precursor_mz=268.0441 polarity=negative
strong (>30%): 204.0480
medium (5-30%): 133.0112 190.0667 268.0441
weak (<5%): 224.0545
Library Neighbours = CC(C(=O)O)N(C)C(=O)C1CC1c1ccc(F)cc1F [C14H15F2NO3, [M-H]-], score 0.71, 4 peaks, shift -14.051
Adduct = [M-H]-
Neutral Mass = 269.0522
Formula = C12H12FNO3S
Fragments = 224.0545 C11H11FNOS-, 204.0480 C11H10NOS-, 190.0667 C11H9FNO-, 133.0112 C8H5S-
Neutral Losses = CO2 (carbon dioxide) to 224.0545
Groups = carboxylic acid, lactam, thioether, benzene ring, aryl fluoride
Smiles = O=C(O)C1CSC(Cc2ccccc2F)C(=O)N1
Instrument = Orbitrap ID-X
Collision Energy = NCE 20%
